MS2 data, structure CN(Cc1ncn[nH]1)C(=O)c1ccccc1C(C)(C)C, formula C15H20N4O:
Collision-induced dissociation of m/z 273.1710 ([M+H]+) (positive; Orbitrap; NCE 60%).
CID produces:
[43.018,0.04]; [55.054,0.08]; [91.054,1.00]; [97.007,0.03]; [105.070,0.14]
[115.054,0.06]; [117.070,0.05]; [128.062,0.69]; [141.070,0.03]; [143.085,0.60]
[145.065,0.07]; [146.073,0.03]; [155.060,0.03]; [161.096,0.27]
